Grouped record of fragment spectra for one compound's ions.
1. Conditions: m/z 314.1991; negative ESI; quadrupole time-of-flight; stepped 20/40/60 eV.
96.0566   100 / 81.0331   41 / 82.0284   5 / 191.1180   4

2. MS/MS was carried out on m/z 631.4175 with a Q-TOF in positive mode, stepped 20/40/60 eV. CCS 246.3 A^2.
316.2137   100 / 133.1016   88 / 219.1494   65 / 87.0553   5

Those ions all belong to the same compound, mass 315.2064 from 314.1991 as [M-H]-; 315.2051 from 631.4175 as [2M+H]+.
formula: C17H25N5O
fragments: from the [M-H]- precursor, 191.1180 C11H15N2O-, 96.0566 C4H6N3-, 82.0284 C4H4NO-
smiles: CCc1nncn1CCNC(=O)NCc1c(C)cc(C)cc1C
